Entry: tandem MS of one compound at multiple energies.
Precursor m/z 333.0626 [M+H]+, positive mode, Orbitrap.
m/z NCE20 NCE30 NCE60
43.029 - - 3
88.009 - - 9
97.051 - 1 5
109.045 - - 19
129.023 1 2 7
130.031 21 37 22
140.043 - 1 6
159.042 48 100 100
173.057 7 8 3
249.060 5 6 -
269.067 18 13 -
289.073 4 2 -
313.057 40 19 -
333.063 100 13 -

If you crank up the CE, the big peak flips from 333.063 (C12H12F3N4O2S+) to 159.042 (C8H6F3+).
Fragments	313.057 C12H11F2N4O2S+; 269.067 C11H11F2N4S+; 159.042 C8H6F3+; 109.045 C7H6F+
Formula	C12H11F3N4O2S
Name	methyl 5-{[3-(trifluoromethyl)benzyl]sulfanyl}-4H-1,2,4-triazol-3-ylcarbamate
Smiles	COC(=O)Nc1nc(SCc2cccc(C(F)(F)F)c2)n[nH]1
